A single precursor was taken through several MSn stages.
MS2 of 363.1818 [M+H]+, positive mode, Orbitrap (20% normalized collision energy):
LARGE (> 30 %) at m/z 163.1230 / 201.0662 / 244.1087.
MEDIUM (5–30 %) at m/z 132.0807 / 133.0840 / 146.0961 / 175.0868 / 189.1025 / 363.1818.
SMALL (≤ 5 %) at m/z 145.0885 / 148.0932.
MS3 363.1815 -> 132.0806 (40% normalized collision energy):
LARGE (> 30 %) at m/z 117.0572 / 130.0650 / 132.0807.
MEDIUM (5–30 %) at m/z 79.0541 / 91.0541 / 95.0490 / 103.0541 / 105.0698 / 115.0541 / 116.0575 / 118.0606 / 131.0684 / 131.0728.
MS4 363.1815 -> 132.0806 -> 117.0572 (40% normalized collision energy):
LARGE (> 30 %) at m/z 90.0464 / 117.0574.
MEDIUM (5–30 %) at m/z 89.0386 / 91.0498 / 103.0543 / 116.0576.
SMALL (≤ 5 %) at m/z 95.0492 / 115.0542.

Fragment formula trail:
C21H23N4O2+ -(C12H13N3O2)-> C9H10N+ -(CH3)-> C8H7N+
1. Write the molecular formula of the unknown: C21H22N4O2
2. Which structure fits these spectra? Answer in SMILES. Cn1c(=O)ccc2ccc(NC(=O)NCCN3CCc4ccccc43)cc21
